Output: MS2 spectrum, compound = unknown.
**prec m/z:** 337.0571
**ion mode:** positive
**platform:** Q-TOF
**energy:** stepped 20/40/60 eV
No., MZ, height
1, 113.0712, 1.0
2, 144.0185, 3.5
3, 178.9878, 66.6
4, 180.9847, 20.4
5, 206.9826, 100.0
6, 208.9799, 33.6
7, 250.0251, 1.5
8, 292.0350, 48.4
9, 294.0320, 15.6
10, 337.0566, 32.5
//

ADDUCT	[M+H]+
PRECURSOR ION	C13H13ClF3N2O3+
FRAGMENTS	292.0350 C12H10ClF3NO2+; 206.9826 C8H3ClF3O+; 178.9878 C7H3ClF3+; 144.0185 C7H3F3+
NEUTRAL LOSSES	CH3NO (formamide (or NH3 + CO)) to 292.0350
FORMULA	C13H12ClF3N2O3
RDBE	7
SMILES	NC(=O)C1CN(C(=O)c2cc(Cl)cc(C(F)(F)F)c2)CCO1
